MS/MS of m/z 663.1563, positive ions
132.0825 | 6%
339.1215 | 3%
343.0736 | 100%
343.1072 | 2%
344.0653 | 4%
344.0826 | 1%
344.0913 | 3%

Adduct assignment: [2M+Na]+
Neutral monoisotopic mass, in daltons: 320.0831
Give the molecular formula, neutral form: C15H16N2O4S
SMILES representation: COc1cc(NC(=O)c2csc(C(C)C)n2)ccc1C(=O)O
Which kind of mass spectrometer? Bruker timsTOF Pro 2
Which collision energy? 60 eV
CCS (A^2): 271.2
